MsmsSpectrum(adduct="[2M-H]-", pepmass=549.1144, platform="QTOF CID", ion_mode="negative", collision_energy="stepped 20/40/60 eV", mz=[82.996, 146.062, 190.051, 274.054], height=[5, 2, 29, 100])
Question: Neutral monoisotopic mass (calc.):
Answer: 275.0616
Question: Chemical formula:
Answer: C14H13NO3S
Question: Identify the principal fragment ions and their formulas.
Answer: 274.054 C14H12NO3S-; 190.051 C10H8NO3-; 82.996 C4H3S-
Question: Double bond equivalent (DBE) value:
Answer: 9
Question: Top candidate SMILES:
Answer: O=C(O)CCc1ccc(NC(=O)c2cccs2)cc1
